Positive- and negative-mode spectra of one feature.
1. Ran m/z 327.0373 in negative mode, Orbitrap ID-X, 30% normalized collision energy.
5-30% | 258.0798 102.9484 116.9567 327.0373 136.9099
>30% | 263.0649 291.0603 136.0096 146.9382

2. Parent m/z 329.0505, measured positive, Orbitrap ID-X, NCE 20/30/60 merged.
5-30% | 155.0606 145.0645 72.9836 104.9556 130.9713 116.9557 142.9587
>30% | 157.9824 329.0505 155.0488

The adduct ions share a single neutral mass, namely 328.0446 from 327.0373 as [M-H]-; 328.0432 from 329.0505 as [M+H]+.
1. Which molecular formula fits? C17H13ClN2OS
2. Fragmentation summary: from the [M+H]+ precursor, 157.9824 C6H5ClNS+, 155.0488 C11H7O+, 142.9587 C5H2ClNS+, 116.9557 C4H2ClS+
3. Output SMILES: CC(=NNC(=O)c1cccc2ccccc12)c1ccc(Cl)s1
